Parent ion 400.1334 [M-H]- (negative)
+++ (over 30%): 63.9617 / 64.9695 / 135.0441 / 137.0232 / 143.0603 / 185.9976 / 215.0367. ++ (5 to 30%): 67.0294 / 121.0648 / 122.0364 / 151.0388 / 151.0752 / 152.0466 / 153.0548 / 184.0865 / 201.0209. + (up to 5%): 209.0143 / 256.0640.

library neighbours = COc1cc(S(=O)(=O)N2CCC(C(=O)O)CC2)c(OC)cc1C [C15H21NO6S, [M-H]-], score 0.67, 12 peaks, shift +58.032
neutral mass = 401.1409
formula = C20H23N3O4S
fragments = 256.0640 C11H14NO4S-
rdbe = 11
smiles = COc1cc(S(=O)(=O)NC(C)c2ccc(-n3ccnc3)cc2)c(OC)cc1C
instrument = Orbitrap ID-X
collision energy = NCE 45%
